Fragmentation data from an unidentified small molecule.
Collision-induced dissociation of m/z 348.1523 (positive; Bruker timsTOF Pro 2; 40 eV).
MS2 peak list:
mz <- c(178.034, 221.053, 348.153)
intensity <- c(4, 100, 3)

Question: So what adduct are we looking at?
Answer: [M+H]+
Question: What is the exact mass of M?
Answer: 347.1445
Question: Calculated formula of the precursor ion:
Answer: C18H20F2N3O2+
Question: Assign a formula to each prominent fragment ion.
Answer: 221.053 C11H7F2N2O+, 178.034 C9H4F2N2+
Question: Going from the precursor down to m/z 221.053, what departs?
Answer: C7H13NO
Question: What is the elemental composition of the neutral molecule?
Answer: C18H19F2N3O2
Question: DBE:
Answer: 10
Question: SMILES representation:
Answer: Cc1cc(C(=O)N2C3CCC2CC(O)C3)nn1-c1ccc(F)cc1F
